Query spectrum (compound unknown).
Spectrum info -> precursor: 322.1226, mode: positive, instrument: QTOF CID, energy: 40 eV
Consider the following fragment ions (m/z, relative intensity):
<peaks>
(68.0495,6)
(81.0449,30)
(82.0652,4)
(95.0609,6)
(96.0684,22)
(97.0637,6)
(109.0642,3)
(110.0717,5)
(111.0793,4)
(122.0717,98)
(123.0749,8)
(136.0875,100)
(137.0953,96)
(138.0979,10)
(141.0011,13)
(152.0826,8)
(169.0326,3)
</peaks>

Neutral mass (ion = [M+H]+): 322.1226 - 1.0073 = 321.1153 Da.
The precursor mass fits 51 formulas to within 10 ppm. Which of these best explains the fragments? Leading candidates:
C15H19N3O3S +1.9 ppm, 98%
C10H14F3N7O2 -2.4 ppm, 100%
C11H18F2N5O2P -4.0 ppm, 100%
C9H20N7O2PS +5.1 ppm, 100%
Fragments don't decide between C15H19N3O3S and C10H14F3N7O2 here. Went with C15H19N3O3S (+1.9 ppm, RDBE 8).
Diagnostic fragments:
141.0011 C6H5O2S+, loss of C9H15N3O
136.0875 C7H10N3+, loss of C8H10O3S
122.0717 C6H8N3+, loss of C9H12O3S
110.0717 C5H8N3+, loss of C10H12O3S
81.0449 C4H5N2+, loss of C11H15NO3S
Each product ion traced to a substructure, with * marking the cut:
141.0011 *c1ccc(S(*)(=O)=O)cc1
136.0875 *Cc1nnc(C2CC2)n1C
122.0717 *c1nnc(C2CC2)n1C
110.0717 *c1nnc(C2CC2)n1*
Here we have 3-cyclopropyl-5-[(4-ethoxybenzenesulfonyl)methyl]-4-methyl-4H-1,2,4-triazole, C15H19N3O3S, whose SMILES is C(C)Oc1ccc(S(=O)(=O)Cc2nnc(C3CC3)n2C)cc1.
